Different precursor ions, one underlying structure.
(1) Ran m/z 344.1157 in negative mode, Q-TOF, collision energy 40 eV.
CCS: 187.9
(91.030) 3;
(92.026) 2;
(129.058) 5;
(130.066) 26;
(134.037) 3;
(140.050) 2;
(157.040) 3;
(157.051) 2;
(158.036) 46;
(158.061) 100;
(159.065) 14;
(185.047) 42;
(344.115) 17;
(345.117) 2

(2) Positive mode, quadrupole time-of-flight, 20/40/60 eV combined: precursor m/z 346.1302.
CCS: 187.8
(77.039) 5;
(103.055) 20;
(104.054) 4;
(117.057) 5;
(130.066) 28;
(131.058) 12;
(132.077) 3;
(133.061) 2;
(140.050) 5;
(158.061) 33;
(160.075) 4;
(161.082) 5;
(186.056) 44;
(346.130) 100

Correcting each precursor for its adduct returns 345.1230 from 344.1157 as [M-H]-; 345.1229 from 346.1302 as [M+H]+.
Formula	C19H15N5O2
Fragments	from the [M+H]+ precursor, 186.056 C11H8NO2+; 161.082 C8H9N4+; 158.061 C10H8NO+; 130.066 C9H8N+; 117.057 C8H7N+
Smiles	Cc1nc(-c2ccco2)ccc1C(=O)Nc1ccc(-n2cccn2)nc1
